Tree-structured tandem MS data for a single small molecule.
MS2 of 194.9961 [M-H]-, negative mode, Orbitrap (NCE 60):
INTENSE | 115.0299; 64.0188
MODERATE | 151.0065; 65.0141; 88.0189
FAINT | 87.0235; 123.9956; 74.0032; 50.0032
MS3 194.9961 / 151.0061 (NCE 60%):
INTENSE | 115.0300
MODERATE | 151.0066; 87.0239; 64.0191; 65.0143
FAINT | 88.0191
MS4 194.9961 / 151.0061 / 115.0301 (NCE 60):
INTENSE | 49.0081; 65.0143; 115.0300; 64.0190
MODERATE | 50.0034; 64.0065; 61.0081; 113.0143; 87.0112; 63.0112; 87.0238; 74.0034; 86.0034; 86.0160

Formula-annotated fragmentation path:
C8H4ClN2O2-, minus CO2 gives C7H4ClN2-, minus ClH gives C7H3N2-
formula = C8H5ClN2O2
smiles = O=C(O)c1n[nH]c2ccc(Cl)cc12
name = 5-chloro-1H-indazole-3-carboxylic Acid
